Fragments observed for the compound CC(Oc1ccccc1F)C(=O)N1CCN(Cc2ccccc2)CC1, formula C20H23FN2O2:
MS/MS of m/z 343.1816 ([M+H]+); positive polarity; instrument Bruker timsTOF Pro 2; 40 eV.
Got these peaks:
mz,intensity,formula
84.069,2,C4H8N2+
91.055,100,C7H7+
120.081,7,C8H10N+
132.081,9,C9H10N+
133.089,6,C9H11N+
139.056,11,C8H8FO+
140.095,2,C7H12N2O+
233.096,3,
CCS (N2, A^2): 181.9
